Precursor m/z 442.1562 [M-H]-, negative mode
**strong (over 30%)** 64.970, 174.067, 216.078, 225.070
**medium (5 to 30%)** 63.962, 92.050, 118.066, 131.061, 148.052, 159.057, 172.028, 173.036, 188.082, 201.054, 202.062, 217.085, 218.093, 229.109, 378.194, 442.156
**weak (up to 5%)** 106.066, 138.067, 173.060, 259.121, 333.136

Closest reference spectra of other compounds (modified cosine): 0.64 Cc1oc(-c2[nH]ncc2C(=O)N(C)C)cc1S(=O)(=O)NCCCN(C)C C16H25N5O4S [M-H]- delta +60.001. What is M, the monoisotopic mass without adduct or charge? 443.1627. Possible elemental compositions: C13H27ClFN9O3S (+1.0 ppm), C21H25N5O4S (+1.7 ppm), C12H26ClN9O7 (-2.0 ppm), C19H27FN3O6P (+3.0 ppm), C18H29ClF3N3O2S (+3.1 ppm); 98 CHNOPSFCl formulas within 5 ppm. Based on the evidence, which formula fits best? C21H25N5O4S. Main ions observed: 225.070 C10H13N2O2S-, 218.093 C11H12N3O2-, 216.078 C11H10N3O2-, 174.067 C9H8N3O-, 173.036 C9H5N2O2-, 131.061 C8H7N2-, 92.050 C6H6N-, 64.970 HO2S-. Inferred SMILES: Cc1oc(-c2[nH]ncc2C(=O)N(C)C)cc1S(=O)(=O)N1CCN(c2ccccc2)CC1. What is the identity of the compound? N,N-DIMETHYL-5-{5-METHYL-4-[(4-PHENYLPIPERAZIN-1-YL)SULFONYL]FURAN-2-YL}-1H-PYRAZOLE-4-CARBOXAMIDE. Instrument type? Orbitrap ID-X. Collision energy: NCE 45.
